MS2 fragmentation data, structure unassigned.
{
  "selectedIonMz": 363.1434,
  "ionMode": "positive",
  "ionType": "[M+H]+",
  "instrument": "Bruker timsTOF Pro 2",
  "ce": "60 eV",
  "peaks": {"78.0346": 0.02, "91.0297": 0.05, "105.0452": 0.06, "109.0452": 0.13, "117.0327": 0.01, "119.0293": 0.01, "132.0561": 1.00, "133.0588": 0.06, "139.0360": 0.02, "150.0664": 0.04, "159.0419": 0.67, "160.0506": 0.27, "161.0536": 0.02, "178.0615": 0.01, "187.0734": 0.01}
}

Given [M+H]+, one obtains M = 363.1434 - 1.0073 = 362.1361 Da.
Taking C18H17F3N4O from the 101 candidates at 10 ppm (+1.9 ppm error, RDBE 11).
Consistent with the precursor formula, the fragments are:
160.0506 C8H6N3O+, loss of C10H12F3N
132.0561 C7H6N3+, loss of C11H12F3NO
109.0452 C7H6F+, loss of C11H12F2N4O
Suggested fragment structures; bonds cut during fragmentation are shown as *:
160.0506 *C(=O)c1ccnc2c1ncn2C
132.0561 *c1ccnc2c1ncn2C
Conclusion: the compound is Cn1cnc2c(C(=O)NC(C)(C)c3ccc(C(F)(F)F)cc3)ccnc21, formula C18H17F3N4O.
